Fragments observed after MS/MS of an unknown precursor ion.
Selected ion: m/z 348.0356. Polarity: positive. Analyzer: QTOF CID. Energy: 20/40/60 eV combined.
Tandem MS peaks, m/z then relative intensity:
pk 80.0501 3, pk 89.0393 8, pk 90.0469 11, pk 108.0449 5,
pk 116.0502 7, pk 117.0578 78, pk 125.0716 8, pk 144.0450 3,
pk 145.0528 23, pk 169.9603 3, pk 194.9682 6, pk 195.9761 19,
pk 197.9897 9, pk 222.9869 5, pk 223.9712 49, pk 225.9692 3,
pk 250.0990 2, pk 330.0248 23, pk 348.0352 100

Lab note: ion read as [M+H]+, so M = 348.0356 - 1.0073 = 347.0283 Da.
The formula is C15H14BrN3O2 (+4.0 ppm, RDBE 10).
With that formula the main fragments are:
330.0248 C15H13BrN3O+, loss of water (H2O)
223.9712 C9H7BrNO+, loss of C6H8N2O
222.9869 C9H8BrN2+, loss of C6H7NO2
195.9761 C8H7BrN+, loss of C7H8N2O2
194.9682 C8H6BrN+, loss of C7H9N2O2
145.0528 C9H7NO+, loss of C6H8BrN2O
125.0716 C6H9N2O+, loss of C9H6BrNO
117.0578 C8H7N+, loss of C7H8BrN2O2
116.0502 C8H6N+, loss of C7H9BrN2O2
Putative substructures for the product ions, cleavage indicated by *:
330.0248 *c1ccc(C)nc1NC(=O)c1cc(Br)cnc1C1CC1
223.9712 *C(=O)c1cc(Br)cnc1C1CC1
195.9761 *c1cc(Br)cnc1C1CC1
194.9682 *c1cc(Br)cnc1C1CC1
Confirmed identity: 5-bromo-2-cyclopropyl-N-(3-hydroxy-6-methylpyridin-2-yl)pyridine-3-carboxamide, C15H14BrN3O2, c1(C)ccc(O)c(NC(=O)c2cc(Br)cnc2C2CC2)n1
